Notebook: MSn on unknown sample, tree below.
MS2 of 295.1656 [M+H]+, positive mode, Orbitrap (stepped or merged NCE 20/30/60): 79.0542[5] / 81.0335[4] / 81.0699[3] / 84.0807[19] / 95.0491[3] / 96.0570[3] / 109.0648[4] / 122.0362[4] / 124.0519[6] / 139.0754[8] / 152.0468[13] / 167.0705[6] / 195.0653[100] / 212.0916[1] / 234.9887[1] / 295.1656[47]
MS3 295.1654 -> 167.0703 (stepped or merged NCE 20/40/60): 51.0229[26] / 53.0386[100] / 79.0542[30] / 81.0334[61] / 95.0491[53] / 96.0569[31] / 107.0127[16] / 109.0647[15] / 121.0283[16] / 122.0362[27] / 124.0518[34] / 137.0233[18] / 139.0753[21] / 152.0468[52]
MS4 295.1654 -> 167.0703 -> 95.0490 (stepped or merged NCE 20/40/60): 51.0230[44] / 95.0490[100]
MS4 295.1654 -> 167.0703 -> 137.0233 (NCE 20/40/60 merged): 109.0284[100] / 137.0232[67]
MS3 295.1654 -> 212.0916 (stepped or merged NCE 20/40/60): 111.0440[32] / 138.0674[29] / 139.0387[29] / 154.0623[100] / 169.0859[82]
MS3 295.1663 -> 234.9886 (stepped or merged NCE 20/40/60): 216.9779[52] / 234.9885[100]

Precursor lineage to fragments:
C15H23N2O4+ -(C6H12N2O)-> C9H11O3+ -(C3H4O2)-> C6H7O+
C15H23N2O4+ -(C6H12N2O)-> C9H11O3+ -(C2H6)-> C7H5O3+
C15H23N2O4+ -(C5H9N)-> C10H14NO4+
- What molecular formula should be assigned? C15H22N2O4
- Class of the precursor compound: Benzenoids > Phenol ethers > Anisoles
- Proposed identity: troxipide
- Resolved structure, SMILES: COc1cc(C(=O)NC2CCCNC2)cc(OC)c1OC
